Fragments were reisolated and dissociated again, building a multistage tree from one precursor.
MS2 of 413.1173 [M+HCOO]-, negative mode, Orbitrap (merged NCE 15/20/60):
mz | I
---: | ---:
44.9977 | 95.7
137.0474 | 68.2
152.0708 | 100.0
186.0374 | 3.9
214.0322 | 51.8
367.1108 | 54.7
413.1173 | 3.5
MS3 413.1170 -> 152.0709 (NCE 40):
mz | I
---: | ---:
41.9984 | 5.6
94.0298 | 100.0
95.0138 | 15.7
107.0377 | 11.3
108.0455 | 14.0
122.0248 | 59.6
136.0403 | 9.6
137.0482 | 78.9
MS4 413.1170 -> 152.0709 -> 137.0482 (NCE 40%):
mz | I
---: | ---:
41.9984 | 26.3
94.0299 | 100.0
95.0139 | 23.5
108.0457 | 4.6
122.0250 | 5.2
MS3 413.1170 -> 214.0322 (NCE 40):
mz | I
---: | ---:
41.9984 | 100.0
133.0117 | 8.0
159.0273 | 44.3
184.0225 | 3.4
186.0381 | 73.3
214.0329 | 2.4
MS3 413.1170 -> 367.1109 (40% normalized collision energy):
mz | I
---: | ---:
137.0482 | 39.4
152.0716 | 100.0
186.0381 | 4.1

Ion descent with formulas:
C21H21N2O5S- -(C13H11NO3S)-> C8H10NO2- -(CH3)-> C7H7NO2-
C21H21N2O5S- -(C9H13NO4)-> C12H8NOS-
C21H21N2O5S- -(CH2O2)-> C20H19N2O3S-
Formula: C20H20N2O3S
Smiles: COc1cc(NC(=O)NCc2ccccc2-c2ccsc2)cc(OC)c1
